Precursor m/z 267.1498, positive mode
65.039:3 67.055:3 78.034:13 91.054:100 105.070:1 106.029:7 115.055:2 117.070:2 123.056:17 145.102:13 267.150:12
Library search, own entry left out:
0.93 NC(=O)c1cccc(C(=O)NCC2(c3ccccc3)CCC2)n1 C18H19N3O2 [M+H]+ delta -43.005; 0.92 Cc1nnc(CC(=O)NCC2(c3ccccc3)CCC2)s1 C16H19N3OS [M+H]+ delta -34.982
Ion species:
[M+H]+
Calculate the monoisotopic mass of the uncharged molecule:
266.1419
What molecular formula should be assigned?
C17H18N2O
Precursor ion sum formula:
C17H19N2O+
MS2 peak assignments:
145.102 C11H13+, 123.056 C6H7N2O+, 106.029 C6H4NO+, 91.054 C7H7+, 78.034 C5H4N+
Enter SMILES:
O=C(NCC1(c2ccccc2)CCC1)c1ccccn1
Instrument:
Bruker timsTOF Pro 2
CE:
20/40/60 eV combined
Collision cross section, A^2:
164.5
